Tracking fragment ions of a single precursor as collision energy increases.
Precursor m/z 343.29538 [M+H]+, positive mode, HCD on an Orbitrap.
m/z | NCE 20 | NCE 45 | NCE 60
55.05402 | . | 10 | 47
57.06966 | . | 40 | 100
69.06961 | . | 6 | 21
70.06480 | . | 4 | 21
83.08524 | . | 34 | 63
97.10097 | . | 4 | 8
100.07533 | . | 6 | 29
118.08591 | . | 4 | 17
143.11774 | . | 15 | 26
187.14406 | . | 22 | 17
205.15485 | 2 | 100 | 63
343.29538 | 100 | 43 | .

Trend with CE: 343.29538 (C19H39N2O3+) dominant early, 57.06966 (C4H9+) dominant late.
1. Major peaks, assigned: 205.15485 C9H21N2O3+, 187.14406 C9H19N2O2+, 143.11774 C7H15N2O+, 118.08591 C5H12NO2+, 100.07533 C5H10NO+, 83.08524 C6H11+, 70.06480 C4H8N+, 69.06961 C5H9+
2. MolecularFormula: C19H38N2O3
3. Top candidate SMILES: CC(C)(C)C1CCC(OCC(O)CN2CCN(CCO)CC2)CC1
